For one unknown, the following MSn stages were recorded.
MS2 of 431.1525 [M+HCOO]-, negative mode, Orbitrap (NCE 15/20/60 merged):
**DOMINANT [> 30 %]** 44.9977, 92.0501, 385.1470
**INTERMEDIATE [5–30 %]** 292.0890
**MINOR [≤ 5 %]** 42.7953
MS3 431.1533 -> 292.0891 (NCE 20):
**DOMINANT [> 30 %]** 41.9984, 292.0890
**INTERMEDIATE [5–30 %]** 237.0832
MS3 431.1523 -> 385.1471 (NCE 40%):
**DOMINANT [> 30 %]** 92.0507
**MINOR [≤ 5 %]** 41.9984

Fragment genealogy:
C24H20FN4O3- -(C7H9NO2)-> C17H11FN3O-
C24H20FN4O3- -(CH2O2)-> C23H18FN4O-
formula	C23H19FN4O
smiles	c1(-c2ccc(F)cc2)nn(-c2ccccc2)cc1CNC(=O)Cc1cccnc1
